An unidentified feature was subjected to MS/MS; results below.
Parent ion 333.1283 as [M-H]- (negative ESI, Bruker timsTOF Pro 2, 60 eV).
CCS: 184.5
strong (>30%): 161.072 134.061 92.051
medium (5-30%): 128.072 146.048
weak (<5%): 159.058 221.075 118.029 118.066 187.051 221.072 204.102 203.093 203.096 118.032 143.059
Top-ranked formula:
C17H22N2O3S
Structure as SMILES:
O=C(Nc1cccc(C(=O)N2CCSCC2)c1)C1CCOCC1
Structure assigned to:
N-[3-(thiomorpholine-4-carbonyl)phenyl]oxane-4-carboxamide
